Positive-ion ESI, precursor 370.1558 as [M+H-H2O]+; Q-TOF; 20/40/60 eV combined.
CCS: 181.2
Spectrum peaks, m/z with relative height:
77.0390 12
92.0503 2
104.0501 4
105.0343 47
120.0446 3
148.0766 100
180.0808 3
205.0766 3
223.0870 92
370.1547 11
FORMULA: C23H21N3O3
SMILES: O=C(NCCNC(=O)c1ccccc1NC(=O)c1ccccc1)c1ccccc1
